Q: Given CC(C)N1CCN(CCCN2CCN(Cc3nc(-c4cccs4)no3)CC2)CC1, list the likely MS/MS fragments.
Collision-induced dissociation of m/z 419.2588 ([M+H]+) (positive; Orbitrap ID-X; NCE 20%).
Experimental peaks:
Strong, above 30% of base peak | 169.1702	291.1283	419.2593
Medium, 5-30% | 141.1388
Weak, below 5% | 113.1073	143.1543	263.0968
